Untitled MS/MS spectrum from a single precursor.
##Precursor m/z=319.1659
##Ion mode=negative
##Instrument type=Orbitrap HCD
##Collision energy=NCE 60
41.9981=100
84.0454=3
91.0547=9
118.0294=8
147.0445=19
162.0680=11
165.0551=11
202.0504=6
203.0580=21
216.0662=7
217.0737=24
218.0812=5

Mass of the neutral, [M-H]- basis: 319.1659 + 1.0073 = 320.1732 Da
Mass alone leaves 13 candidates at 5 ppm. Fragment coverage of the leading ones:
C15H26F2N2OS -0.7 ppm, 80%
C17H24N2O4 -1.3 ppm, 100%
C11H25N6O3P +1.9 ppm, 83%
C10H21FN8O3 +3.5 ppm, 85%
Record: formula C17H24N2O4; mass accuracy -1.3 ppm; RDBE 7; chosen by fragment support.
How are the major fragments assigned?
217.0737 C12H11NO3-, loss of C5H12NO
216.0662 C12H10NO3-, loss of C5H13NO
203.0580 C11H9NO3-, loss of C6H14NO
202.0504 C11H8NO3-, loss of C6H15NO
165.0551 C9H9O3-, loss of C8H14N2O
162.0680 C10H10O2-, loss of C7H13N2O2
147.0445 C9H7O2-, loss of C8H16N2O2
91.0547 C7H7-, loss of C10H16N2O4
41.9981 CNO-, loss of C16H23NO3; cyanate
Fragment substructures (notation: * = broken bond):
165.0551 *C(=O)c1cc(*)c(OC)c(OC)c1
147.0445 *Cc1cc(*)cc(OC)c1OC
ID: C=CCc1cc(C(=O)NCCCC(=O)NC)cc(OC)c1OC  FORMULA: C17H24N2O4
